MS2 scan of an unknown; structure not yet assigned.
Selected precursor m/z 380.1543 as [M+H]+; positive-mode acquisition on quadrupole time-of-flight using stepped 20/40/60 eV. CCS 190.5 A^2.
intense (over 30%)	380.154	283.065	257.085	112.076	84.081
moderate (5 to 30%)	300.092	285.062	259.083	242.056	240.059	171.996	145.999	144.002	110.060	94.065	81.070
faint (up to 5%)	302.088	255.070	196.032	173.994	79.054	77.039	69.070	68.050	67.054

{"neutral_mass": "379.1463", "fragments": "283.065 C13H13ClFN2O2+; 257.085 C12H15ClFN2O+; 144.002 C6H4ClFN+; 112.076 C6H10NO+; 84.081 C5H10N+", "formula": "C19H23ClFN3O2", "smiles": "c1cc(NC(=O)C2CCN(C(=O)NC3CC4CC4C3)CC2)cc(Cl)c1F", "name": "N1-{bicyclo[3.1.0]hexan-3-yl}-N4-(3-chloro-4-fluorophenyl)piperidine-1,4-dicarboxamide"}
